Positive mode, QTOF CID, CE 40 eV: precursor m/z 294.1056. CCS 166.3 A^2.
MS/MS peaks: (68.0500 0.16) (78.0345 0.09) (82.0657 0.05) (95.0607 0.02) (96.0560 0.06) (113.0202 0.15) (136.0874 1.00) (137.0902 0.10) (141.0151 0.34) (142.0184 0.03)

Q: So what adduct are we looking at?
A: [M+H]+
Q: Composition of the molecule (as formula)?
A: C14H13F2N3O2
Q: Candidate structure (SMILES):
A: Cc1nnc(COC(=O)c2cc(F)cc(F)c2)n1C1CC1
